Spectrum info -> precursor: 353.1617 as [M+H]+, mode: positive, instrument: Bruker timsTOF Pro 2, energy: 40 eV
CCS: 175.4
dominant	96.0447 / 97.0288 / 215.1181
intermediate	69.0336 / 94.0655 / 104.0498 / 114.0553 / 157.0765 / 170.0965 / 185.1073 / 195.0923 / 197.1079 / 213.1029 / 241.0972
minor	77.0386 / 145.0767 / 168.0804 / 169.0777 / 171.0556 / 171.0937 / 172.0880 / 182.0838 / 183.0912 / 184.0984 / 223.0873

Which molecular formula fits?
C19H20N4O3
Predicted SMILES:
Cc1ocnc1CNC(=O)C1CCOC1c1cnn(-c2ccccc2)c1
